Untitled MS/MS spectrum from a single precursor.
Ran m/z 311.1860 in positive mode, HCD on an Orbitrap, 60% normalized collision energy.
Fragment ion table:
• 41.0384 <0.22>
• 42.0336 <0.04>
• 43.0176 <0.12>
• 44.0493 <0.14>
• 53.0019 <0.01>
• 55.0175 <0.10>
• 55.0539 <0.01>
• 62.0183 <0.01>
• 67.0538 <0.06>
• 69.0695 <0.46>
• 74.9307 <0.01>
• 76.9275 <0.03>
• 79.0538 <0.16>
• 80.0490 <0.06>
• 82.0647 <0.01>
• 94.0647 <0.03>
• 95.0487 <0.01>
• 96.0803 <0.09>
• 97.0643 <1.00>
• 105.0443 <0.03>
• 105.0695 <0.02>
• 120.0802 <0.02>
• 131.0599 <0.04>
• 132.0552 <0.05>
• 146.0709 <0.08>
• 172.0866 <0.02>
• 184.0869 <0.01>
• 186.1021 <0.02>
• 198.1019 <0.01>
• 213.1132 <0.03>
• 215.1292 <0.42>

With [M+H]+ as the ion type, we get M = 311.1860 - 1.0073 = 310.1787.
Candidates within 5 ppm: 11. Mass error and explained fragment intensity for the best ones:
C10H26N6O3S 0.0 ppm, 69%
C8H20F2N10O -0.8 ppm, 91%
C18H22N4O -2.1 ppm, 98%
C17H26O5 +2.3 ppm, 65%
Since C18H22N4O explains more fragment intensity than any rival, it was chosen (-2.1 ppm, RDBE 10).
Fragment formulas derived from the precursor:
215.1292 C12H15N4+, loss of C6H8O
97.0643 C6H9O+, loss of C12H14N4
79.0538 C6H7+, loss of C12H16N4O
69.0695 C5H9+, loss of C13H14N4O
41.0384 C3H5+, loss of C15H18N4O
Pieces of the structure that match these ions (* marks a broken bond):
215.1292 *N1CC2CN(c3ccc(C#N)cn3)CC2C1
97.0643 *C(=O)C1CC1(C)C
69.0695 *C1CC1(C)C
Result: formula C18H22N4O, SMILES CC1(C)CC1C(=O)N1CC2CN(c3ccc(C#N)cn3)CC2C1
